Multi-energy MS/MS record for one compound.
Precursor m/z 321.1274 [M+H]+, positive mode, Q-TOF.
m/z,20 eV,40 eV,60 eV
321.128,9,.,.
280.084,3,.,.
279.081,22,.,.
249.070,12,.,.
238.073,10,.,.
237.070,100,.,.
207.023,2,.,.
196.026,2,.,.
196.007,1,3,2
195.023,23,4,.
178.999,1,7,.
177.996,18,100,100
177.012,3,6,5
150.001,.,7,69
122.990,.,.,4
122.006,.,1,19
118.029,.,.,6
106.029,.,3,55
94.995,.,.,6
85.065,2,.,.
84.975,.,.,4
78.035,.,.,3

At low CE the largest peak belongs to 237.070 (C11H13N2O2S+); by high CE, 177.996 (C8H4NO2S+) is largest.
1. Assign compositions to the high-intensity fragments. 279.081 C13H15N2O3S+, 249.070 C12H13N2O2S+, 237.070 C11H13N2O2S+, 177.996 C8H4NO2S+, 150.001 C7H4NOS+, 122.006 C6H4NS+, 106.029 C6H4NO+
2. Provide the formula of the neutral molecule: C16H20N2O3S
3. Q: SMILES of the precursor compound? CC(C)N(C(=O)c1csc(-c2ccoc2)n1)C1CCOCC1
